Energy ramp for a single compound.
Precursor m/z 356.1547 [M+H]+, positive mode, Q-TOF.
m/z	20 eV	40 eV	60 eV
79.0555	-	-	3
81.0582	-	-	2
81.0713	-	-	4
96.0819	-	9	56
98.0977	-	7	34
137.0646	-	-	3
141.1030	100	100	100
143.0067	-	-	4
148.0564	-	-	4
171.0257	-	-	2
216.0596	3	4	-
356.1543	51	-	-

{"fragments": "141.1030 C7H13N2O+, 98.0977 C6H12N+, 96.0819 C6H10N+", "formula": "C17H23ClFN3O2", "smiles": "c1(F)ccc(C2CN(C(=O)NCC3CCCNC3)CCO2)cc1Cl"}
